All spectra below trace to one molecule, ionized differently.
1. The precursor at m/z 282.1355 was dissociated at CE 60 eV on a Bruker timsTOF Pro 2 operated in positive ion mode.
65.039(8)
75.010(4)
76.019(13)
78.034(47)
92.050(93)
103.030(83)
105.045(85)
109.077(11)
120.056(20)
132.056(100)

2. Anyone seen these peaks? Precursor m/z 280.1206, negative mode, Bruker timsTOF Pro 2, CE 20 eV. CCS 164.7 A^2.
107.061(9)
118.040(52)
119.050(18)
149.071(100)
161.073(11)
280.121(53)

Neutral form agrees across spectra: 281.1282 from 282.1355 as [M+H]+; 281.1279 from 280.1206 as [M-H]-.
Question: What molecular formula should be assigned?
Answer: C15H15N5O
Question: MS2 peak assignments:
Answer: from the [M-H]- precursor, 161.073 C9H9N2O-; 149.071 C8H9N2O-; 118.040 C6H4N3-; 107.061 C6H7N2-
Question: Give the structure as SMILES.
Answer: c1ccnc(NCCC(=O)NCc2ccccn2)c1C#N
